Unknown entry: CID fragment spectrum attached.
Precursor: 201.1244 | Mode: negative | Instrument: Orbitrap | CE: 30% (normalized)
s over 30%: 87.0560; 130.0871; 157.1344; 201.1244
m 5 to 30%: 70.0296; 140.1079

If [M-H]- is correct, the neutral compound is 201.1244 + 1.0073 = 202.1317 Da.
No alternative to C9H18N2O3 lies within 5 ppm; its error is -0.3 ppm and RDBE is 2.
Interpretation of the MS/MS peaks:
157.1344 C8H17N2O-, loss of carbon dioxide (CO2)
140.1079 C8H14NO-, loss of CH3NO2
130.0871 C6H12NO2-, loss of C3H5NO
87.0560 C3H7N2O-, loss of C6H10O2
70.0296 C3H4NO-, loss of C6H13NO2
Identify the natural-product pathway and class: Amino acids and Peptides / Small peptides
Where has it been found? Streptomyces chrestomyceticus, Panax ginseng
The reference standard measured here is l-alanyl-l-leucine, C9H18N2O3, C(CC(C)C)(NC(=O)C(C)N)C(=O)O.
